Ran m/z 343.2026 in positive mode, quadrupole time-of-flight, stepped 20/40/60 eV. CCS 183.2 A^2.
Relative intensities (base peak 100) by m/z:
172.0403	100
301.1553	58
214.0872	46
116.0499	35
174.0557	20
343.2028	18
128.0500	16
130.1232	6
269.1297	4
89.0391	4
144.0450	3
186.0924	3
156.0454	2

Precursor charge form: [M+H]+. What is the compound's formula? C20H26N2O3. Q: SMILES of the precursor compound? CCCOc1nc2ccccc2cc1C(=O)N1CCCC(COC)C1.
